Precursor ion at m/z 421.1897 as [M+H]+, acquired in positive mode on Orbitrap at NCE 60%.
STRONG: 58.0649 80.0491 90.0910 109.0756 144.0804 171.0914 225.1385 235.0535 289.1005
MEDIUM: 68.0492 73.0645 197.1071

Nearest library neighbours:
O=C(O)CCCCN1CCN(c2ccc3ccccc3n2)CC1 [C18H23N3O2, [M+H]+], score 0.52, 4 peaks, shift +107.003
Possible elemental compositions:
C18H30FN2O6P (-0.3 ppm), C20H28N4O4S (-1.7 ppm), C16H30F2O10 (+4.1 ppm); 75 CHNOPSFCl formulas within 5 ppm
Give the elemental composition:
C20H28N4O4S
m/z 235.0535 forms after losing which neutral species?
C9H18N2O2
Substance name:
1-(3-METHOXYPROPYL)-3-[1-(4-METHYL-1,1-DIOXIDO-5-PHENYL-3-ISOTHIAZOLYL)-4-PIPERIDINYL]UREA
Candidate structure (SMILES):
COCCCNC(=O)NC1CCN(C2=NS(=O)(=O)C(c3ccccc3)=C2C)CC1
